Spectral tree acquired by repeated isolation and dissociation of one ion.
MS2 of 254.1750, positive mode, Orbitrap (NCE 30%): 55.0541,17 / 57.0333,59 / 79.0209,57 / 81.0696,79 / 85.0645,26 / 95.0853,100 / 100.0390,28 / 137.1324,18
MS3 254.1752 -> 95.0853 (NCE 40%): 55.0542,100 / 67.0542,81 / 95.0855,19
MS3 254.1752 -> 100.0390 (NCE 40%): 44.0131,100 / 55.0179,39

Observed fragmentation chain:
C14H24NO3+ -(C7H13NO3)-> C7H11+
C14H24NO3+ -(C10H18O)-> C4H6NO2+
Question: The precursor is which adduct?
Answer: [M+H-H2O]+
Question: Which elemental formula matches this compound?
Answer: C14H25NO4
Question: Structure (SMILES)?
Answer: C(CCC)CCCC(=O)C(C)NC(=O)CCC(=O)O
